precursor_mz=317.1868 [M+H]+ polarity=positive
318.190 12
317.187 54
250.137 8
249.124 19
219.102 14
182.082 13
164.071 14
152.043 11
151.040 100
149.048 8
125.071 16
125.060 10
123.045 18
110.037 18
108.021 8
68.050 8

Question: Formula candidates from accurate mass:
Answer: C18H24N2O3 (+2.6 ppm), C11H21FN8O2 (+7.5 ppm), C13H22F2N6O (-8.8 ppm); 24 CHNOPSFCl formulas within 10 ppm
Question: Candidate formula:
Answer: C18H24N2O3
Question: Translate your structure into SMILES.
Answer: c1(OC)cc(C(=O)N(C)C(C)CC#N)ccc1OC1CCCC1
Question: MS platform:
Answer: Bruker timsTOF Pro 2
Question: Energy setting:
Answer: stepped 20/40/60 eV
Question: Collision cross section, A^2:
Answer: 183.1
